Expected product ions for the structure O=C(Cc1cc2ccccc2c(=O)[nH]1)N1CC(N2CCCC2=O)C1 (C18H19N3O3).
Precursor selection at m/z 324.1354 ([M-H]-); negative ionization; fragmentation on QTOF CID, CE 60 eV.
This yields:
abundant, above 30% of base peak at m/z 140.0507 [C10H6N-] 158.0618 [C10H8NO-] 184.0407 [C11H6NO2-].
less abundant, 5-30% at m/z 84.0459 [C4H6NO-] 156.0456 [C10H6NO-].
low abundance, below 5% at m/z 65.9991 [C3NO-] 141.0344 [C10H5O-] 144.0475 [C9H6NO-].
Ion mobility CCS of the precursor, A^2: 177.4
